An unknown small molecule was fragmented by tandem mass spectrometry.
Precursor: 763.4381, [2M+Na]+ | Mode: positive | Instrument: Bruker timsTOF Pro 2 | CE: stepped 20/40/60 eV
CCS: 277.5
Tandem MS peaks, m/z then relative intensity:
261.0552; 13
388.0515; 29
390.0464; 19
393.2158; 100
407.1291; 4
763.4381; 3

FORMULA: C22H30N2O3
SMILES: N1(C(=O)C2CCN(C(=O)c3ccc4c(c3)CCC4)CC2)CC(C)OC(C)C1
NAME: 4-[1-(2,3-dihydro-1H-indene-5-carbonyl)piperidine-4-carbonyl]-2,6-dimethylmorpholine
